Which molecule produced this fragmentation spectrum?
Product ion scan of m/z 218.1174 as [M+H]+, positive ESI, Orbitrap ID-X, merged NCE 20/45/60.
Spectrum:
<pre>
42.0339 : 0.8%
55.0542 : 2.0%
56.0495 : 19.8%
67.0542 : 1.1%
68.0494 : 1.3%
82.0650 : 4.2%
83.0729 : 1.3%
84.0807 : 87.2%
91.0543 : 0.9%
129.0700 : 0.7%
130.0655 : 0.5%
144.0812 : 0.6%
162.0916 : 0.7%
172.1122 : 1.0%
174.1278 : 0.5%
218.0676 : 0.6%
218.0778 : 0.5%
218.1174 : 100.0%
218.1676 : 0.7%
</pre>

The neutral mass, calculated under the [M+H]+ assumption, is 218.1174 - 1.0073 = 217.1101 Da.
Neutral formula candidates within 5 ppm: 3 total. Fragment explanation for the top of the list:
C13H15NO2 -0.7 ppm, 100%
C8H16ClN5 +3.2 ppm, 97%
C6H15N7S -3.9 ppm, 96%
Peak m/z 172.1122 is consistent with C12H14N+, a subformula of C13H15NO2 but not of C8H16ClN5.
Assigned: C13H15NO2; ppm error -0.7; rings + double bonds 7.
Taking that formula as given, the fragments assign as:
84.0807 C5H10N+, loss of C8H6O2; tetrahydropyridinium (piperidine type)
82.0650 C5H8N+, loss of C8H8O2
56.0495 C3H6N+, loss of C10H10O2
Fragment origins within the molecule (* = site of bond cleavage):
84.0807 *C1CCCCN1*
82.0650 *C1CCCCN1*
What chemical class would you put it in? Organoheterocyclic compounds > Indolizidines
Q: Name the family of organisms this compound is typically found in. Phyllanthaceae
Here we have Securinine, C13H15NO2, whose SMILES is O=C1C=C2C=CC3CC2(O1)C1CCCCN31.
